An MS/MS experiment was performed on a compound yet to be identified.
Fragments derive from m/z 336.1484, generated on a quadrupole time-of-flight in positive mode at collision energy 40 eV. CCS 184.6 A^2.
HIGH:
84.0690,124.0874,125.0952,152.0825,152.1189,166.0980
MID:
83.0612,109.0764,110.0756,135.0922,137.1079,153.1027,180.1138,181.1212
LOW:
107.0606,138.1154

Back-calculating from [M+H]+, 336.1484 - 1.0073 yields a neutral mass of 335.1411 Da.
Of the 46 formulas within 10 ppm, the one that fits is C17H22ClN3O2 (+3.2 ppm, RDBE 8).
So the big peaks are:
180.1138 C9H14N3O+, loss of C8H9ClO
166.0980 C8H12N3O+, loss of C9H11ClO
152.1189 C8H14N3+, loss of C9H9ClO2
152.0825 C7H10N3O+, loss of C10H13ClO
124.0874 C6H10N3+, loss of C11H13ClO2
109.0764 C6H9N2+, loss of C11H14ClNO2
107.0606 C6H7N2+, loss of C11H16ClNO2
So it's Cc1cc(OC(C)C(=O)Nc2c(C)nn(C)c2C)cc(C)c1Cl, which fits C17H22ClN3O2.
